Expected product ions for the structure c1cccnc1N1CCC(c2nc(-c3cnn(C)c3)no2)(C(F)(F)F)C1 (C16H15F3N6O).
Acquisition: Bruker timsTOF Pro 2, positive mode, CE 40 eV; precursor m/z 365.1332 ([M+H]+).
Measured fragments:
78.034 -- 9 "C5H4N+",
107.061 -- 6,
109.027 -- 13 "C4H4F3+",
137.022 -- 67,
175.067 -- 17,
195.073 -- 51,
215.080 -- 100 "C10H10F3N2+",
243.074 -- 43
